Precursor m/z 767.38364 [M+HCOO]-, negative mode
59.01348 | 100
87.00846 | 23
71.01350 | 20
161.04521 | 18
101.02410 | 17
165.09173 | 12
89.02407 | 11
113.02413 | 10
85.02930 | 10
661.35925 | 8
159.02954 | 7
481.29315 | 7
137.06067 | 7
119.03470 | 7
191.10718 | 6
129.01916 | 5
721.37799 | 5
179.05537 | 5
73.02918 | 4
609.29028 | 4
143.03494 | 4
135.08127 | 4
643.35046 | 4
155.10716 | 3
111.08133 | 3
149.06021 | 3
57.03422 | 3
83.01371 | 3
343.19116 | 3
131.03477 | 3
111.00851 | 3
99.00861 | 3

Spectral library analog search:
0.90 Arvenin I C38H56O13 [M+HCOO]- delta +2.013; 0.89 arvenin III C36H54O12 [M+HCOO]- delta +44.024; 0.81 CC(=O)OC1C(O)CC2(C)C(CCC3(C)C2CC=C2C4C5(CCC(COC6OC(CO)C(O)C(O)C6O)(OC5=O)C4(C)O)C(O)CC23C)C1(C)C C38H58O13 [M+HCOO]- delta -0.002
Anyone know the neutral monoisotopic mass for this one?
722.3877
What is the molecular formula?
C38H58O13
Fingerprint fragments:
113.02413 = hexuronic-acid or hexose ring fragment; 59.01348 = acetate or sugar cross-ring ion
RDBE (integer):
10
Q: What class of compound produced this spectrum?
Steroids and steroid derivatives / Steroidal glycosides
Candidate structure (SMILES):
CC(=O)OC(C)(C)CCC(=O)C(C)(O)C1C(O)CC2(C)C3CC=C4C(CC(OC5OC(CO)C(O)C(O)C5O)C(=O)C4(C)C)C3(C)C(=O)CC12C
Molecule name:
Arvenin II
Known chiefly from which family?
Cucurbitaceae
MS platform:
Orbitrap ID-X
CE:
NCE 20/30/60 merged
